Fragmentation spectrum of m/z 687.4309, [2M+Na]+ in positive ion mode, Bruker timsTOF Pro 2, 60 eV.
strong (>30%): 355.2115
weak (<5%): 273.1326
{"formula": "C18H28N4O2", "smiles": "Cc1c(C(=O)N2CCCC2C(=O)N(C)C)cnn1C1CCCCC1"}
